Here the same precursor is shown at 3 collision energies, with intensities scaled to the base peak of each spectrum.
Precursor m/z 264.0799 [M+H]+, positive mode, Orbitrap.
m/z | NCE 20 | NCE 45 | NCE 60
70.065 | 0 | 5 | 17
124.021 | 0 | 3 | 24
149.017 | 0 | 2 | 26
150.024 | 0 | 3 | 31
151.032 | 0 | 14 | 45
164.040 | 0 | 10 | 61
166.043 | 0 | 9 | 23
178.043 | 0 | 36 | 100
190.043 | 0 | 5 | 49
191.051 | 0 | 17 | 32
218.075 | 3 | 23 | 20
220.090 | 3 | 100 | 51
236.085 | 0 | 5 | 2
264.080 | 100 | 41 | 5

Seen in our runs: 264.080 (C12H14N3O2S+) tops the low-energy scan, 178.043 (C8H8N3S+) tops the high-energy scan.
1. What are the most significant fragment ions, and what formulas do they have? 220.090 C11H14N3S+; 218.075 C11H12N3S+; 191.051 C9H9N3S+; 190.043 C9H8N3S+; 178.043 C8H8N3S+; 166.043 C7H8N3S+; 151.032 C7H7N2S+; 150.024 C7H6N2S+
2. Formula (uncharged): C12H13N3O2S
3. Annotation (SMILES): Cc1cc2c(N3CCCC3C(=O)O)ncnc2s1
